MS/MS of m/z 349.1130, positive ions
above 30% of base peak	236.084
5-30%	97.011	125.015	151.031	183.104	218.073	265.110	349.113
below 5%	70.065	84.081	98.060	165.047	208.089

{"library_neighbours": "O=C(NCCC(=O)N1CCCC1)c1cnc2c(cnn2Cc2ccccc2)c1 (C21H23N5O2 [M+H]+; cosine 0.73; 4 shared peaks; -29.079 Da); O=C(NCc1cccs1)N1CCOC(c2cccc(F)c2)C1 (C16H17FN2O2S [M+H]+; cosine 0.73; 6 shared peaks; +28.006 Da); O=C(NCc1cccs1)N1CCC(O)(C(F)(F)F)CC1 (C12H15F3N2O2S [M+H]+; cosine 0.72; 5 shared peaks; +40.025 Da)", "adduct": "[M+H]+", "neutral_mass": "348.1063", "formula": "C18H21ClN2OS", "fragments": "265.110 C14H18ClN2O+; 236.084 C13H15ClNO+; 151.031 C9H8Cl+; 125.015 C7H6Cl+; 97.011 C5H5S+", "diagnostic_ions": "125.015 = chlorobenzyl", "smiles": "O=C(NCc1cccs1)N1CCCCC(c2ccc(Cl)cc2)C1", "instrument": "Orbitrap ID-X", "collision_energy": "merged NCE 15/20/30/60"}
